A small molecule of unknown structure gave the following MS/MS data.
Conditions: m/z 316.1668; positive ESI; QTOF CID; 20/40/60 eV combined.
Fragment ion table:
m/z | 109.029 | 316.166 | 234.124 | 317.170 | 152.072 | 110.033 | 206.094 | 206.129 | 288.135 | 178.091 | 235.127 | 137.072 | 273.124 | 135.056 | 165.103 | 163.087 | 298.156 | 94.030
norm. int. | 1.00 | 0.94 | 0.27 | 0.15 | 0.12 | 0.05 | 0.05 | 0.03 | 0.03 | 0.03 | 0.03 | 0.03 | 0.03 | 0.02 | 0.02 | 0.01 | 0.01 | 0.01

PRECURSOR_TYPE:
[M+H]+
Anyone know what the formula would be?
C17H21N3O3
Best-matching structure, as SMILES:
CCOc1cccc(N2CCN(C(=O)c3ccc(C)o3)CC2)n1
